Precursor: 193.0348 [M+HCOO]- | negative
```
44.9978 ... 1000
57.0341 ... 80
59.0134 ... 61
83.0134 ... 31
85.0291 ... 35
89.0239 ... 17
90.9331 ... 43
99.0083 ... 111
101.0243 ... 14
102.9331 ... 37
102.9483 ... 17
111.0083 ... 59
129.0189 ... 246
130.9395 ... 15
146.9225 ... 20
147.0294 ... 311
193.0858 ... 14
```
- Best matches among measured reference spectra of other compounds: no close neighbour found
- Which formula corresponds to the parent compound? C5H8O5
- Which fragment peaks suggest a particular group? 59.0134 = acetate or sugar cross-ring ion
- Compute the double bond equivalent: 2
- Predicted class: Organooxygen compounds / Carbohydrates and carbohydrate conjugates
- Identify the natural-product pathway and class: Carbohydrates; Saccharides
- Name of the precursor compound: D-Ribono-1,4-lactone
- Suggested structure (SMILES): O=C1OC(CO)C(O)C1O
- Occurs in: Austrocedrus chilensis
- MS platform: Orbitrap ID-X
- Which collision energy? NCE 20
